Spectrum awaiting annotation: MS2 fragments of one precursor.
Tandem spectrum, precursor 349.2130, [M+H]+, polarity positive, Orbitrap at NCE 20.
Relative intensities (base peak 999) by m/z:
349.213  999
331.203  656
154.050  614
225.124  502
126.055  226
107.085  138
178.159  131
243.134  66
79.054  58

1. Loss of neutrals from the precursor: H2O (water) to 331.203
2. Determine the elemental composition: C19H28N2O4
3. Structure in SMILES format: Cc1cc(COCC(=O)N2CC(C)(C)OC3(CC4CCC3C4)C2)no1
